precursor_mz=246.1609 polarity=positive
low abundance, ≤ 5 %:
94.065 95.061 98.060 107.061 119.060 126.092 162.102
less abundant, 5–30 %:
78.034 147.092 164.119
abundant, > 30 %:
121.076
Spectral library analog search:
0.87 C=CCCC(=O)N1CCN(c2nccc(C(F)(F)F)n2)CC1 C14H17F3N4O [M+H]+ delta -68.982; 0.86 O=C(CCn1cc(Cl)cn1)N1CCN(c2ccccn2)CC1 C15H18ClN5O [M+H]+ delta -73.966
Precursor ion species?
[M+H]+
Which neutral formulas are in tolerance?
C14H19N3O (+3.3 ppm), C12H24NO2P (-3.4 ppm), C13H24ClNO (-4.2 ppm), C9H19F4N3 (+8.6 ppm), C7H16FN9 (+9.6 ppm); 6 CHNOPSFCl formulas within 10 ppm
Anyone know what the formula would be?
C14H19N3O
MS2 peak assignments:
164.119 C9H14N3+; 147.092 C9H11N2+; 121.076 C7H9N2+
Which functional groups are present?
amide, pyridine, piperazine
Propose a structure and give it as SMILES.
O=C(C1CCC1)N1CCN(c2ccccn2)CC1
Instrument:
Bruker timsTOF Pro 2
Collision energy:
40 eV
Collision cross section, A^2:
156.3
